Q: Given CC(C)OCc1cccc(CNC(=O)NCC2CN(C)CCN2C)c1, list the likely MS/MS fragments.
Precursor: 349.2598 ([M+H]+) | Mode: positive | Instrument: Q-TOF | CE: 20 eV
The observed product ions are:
strong (>30%): 144.151 [C7H18N3+] 170.130 [C8H16N3O+] 349.260 [C19H33N4O2+]
medium (5-30%): 127.124 [C7H15N2+]
